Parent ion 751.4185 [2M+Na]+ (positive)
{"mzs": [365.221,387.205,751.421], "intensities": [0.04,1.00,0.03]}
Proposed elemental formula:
C23H28N2O2
Main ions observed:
387.205 C23H28N2NaO2+
MS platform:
Bruker timsTOF Pro 2
Collision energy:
stepped 20/40/60 eV
CCS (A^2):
271.2
